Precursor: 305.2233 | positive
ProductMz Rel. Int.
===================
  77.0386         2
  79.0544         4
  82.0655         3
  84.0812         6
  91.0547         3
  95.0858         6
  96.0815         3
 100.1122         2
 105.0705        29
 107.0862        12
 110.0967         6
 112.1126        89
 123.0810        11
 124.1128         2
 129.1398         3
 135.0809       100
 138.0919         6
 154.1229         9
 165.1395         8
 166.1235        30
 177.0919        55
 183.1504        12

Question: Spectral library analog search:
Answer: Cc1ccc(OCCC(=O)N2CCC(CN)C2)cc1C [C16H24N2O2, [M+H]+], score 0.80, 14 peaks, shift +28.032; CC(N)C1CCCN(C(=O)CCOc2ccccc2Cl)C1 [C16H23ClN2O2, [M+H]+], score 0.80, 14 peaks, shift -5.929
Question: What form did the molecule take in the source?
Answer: [M+H]+
Question: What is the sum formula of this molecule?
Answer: C18H28N2O2
Question: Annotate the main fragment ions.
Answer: 177.0919 C11H13O2+; 135.0809 C9H11O+; 112.1126 C7H14N+
Question: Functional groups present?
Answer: amide, primary amine, benzene ring, piperidine
Question: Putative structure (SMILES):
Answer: Cc1ccc(OCCC(=O)N2CCCC(C(C)N)C2)cc1C
Question: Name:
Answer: 1-[3-(1-aminoethyl)piperidin-1-yl]-3-(3,4-dimethylphenoxy)propan-1-one
Question: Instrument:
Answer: Bruker timsTOF Pro 2
Question: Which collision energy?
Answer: 40 eV
Question: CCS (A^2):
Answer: 168.6
